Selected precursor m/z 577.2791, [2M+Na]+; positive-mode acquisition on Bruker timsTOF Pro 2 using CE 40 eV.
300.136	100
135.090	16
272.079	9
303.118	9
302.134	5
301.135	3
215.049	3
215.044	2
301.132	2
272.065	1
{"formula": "C11H23N3O3S", "groups": "amide, sulfonamide, piperidine", "name": "2-methyl-N-{2-[(piperidine-1-sulfonyl)amino]ethyl}propanamide", "smiles": "CC(C)C(=O)NCCNS(=O)(=O)N1CCCCC1"}
